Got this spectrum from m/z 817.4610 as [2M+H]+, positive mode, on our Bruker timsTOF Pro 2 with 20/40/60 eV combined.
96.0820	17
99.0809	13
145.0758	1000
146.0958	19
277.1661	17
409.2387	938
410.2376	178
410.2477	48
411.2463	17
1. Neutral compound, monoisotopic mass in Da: 408.2274
2. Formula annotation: C22H28N6O2
3. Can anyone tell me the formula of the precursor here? C44H57N12O4+
4. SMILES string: C1CC(n2ncc(N3CCC(O)C3)cc2=O)CN(Cc2cnc3cc(C)ccn23)C1
